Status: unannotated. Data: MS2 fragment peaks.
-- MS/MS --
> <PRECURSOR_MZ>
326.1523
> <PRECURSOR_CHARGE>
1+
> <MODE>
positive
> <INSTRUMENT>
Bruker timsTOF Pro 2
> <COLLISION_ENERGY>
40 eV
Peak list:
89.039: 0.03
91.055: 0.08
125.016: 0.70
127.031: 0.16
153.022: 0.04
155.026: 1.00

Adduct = [M+H]+
Neutral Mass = 325.1445
Precursor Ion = C17H25ClNO3+
Fragments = 155.026 C8H8ClO+, 127.031 C7H8Cl+, 125.016 C7H6Cl+, 91.055 C7H7+, 89.039 C7H5+
Diagnostic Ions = 125.016 = chlorobenzyl; 91.055 = benzyl/tropylium
Formula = C17H24ClNO3
Rdbe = 6
Groups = alcohol; methoxy; tertiary amine; benzene ring; pyrrolidine; aryl chloride
Smiles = COc1ccc(Cl)cc1CN1CCCC1C1COCCC1O
